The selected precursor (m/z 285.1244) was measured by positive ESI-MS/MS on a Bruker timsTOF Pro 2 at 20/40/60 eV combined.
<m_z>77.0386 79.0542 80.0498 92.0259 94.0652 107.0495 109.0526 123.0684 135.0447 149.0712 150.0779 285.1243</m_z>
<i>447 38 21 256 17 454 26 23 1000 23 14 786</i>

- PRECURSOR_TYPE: [M+H]+
- Monoisotopic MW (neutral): 284.1161
- Peak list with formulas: 135.0447 C8H7O2+; 107.0495 C7H7O+; 77.0386 C6H5+
- Which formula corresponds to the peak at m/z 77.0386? C6H5+
- Which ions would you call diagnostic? 135.0447 = methylenedioxybenzyl or methoxybenzoyl; 77.0386 = phenyl
- Predicted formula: C16H16N2O3
- Structure, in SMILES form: COc1cccc(C(=O)N2CCOc3ncc(C)cc32)c1
- What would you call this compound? 1-(3-methoxybenzoyl)-7-methyl-1H,2H,3H-pyrido[2,3-b][1,4]oxazine
